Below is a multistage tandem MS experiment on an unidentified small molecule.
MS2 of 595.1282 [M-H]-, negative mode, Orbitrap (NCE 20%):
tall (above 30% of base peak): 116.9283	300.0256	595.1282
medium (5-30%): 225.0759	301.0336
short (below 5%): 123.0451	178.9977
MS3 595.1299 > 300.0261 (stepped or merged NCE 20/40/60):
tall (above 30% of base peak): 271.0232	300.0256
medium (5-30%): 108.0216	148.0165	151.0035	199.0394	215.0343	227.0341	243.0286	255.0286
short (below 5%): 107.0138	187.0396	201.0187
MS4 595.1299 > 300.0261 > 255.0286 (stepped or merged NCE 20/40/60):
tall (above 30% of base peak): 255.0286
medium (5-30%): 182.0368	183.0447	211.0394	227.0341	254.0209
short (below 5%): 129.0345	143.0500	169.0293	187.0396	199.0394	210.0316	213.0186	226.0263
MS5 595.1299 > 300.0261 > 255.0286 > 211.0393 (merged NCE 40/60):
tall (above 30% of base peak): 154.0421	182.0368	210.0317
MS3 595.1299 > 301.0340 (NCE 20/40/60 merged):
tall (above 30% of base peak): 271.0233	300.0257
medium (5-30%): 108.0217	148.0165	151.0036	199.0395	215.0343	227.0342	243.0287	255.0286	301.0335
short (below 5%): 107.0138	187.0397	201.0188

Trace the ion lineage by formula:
C26H27O16- -(C11H19O9)-> C15H8O7- -(CHO2)-> C14H7O5- -(CO2)-> C13H7O3-
C26H27O16- -(C11H18O9)-> C15H9O7-
{"formula": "C26H28O16", "class": "Flavonoids / Flavonoid glycosides", "smiles": "O=c1c(OC2OC(CO)C(O)C(O)C2OC2OCC(O)(CO)C2O)c(-c2ccc(O)c(O)c2)oc2cc(O)cc(O)c12"}
